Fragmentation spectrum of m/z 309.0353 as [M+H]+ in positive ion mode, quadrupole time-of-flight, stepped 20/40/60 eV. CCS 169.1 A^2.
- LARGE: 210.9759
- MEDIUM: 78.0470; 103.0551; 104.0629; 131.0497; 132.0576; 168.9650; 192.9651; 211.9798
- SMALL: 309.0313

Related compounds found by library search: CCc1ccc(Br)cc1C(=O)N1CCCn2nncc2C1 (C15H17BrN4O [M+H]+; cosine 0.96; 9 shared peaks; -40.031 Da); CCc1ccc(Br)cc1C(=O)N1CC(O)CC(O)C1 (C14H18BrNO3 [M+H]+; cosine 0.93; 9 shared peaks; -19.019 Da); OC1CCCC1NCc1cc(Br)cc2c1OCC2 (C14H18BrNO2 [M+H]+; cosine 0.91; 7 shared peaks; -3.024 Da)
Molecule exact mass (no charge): 308.0273
State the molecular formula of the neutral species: C12H13BrN4O
Annotated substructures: amide, benzene ring, aryl bromide
Proper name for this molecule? 5-bromo-2-ethyl-N-[(1H-1,2,3-triazol-4-yl)methyl]benzamide
SMILES: CCc1ccc(Br)cc1C(=O)NCc1c[nH]nn1
